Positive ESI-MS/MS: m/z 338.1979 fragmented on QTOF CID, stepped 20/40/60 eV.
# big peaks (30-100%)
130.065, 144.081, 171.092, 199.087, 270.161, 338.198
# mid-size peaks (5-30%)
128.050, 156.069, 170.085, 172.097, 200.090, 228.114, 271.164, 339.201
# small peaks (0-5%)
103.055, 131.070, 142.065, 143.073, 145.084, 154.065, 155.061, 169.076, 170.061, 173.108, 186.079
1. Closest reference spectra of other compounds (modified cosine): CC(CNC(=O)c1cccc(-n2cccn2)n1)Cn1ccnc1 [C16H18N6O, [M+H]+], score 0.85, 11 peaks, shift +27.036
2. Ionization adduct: [M+H]+
3. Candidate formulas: C19H23N5O (+1.1 ppm), C11H27N7O3S (+3.0 ppm), C18H28ClN3O (-4.3 ppm), C12H28N5O4P (+8.1 ppm); 24 CHNOPSFCl formulas within 10 ppm
4. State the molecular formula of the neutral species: C19H23N5O
5. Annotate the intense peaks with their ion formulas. 270.161 C16H20N3O+, 199.087 C12H11N2O+, 171.092 C11H11N2+, 170.085 C11H10N2+, 130.065 C9H8N+
6. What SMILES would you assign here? CC(CNC(=O)c1cc(N(C)C)nc2ccccc12)Cn1ccnc1
